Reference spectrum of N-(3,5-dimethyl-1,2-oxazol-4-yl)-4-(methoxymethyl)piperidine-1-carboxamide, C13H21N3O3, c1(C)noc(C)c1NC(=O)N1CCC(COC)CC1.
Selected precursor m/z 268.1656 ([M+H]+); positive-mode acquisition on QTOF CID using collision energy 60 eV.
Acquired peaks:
#m/z|RelativeIntensity|Ion
67.056|23|C5H7+
68.051|34|
77.040|495|C6H5+
78.048|27|
79.056|1000|
80.051|186|C5H6N+
81.071|676|C6H9+
82.029|79|C4H4NO+
82.066|137|C5H8N+
94.067|72|
95.051|58|
96.044|23|C5H6NO+
96.081|200|C6H10N+
97.040|32|C4H5N2O+
97.089|65|C6H11N+
98.097|523|C6H12N+
100.075|29|C5H10NO+
106.067|51|
139.049|32|C6H7N2O2+
Collision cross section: 164.9
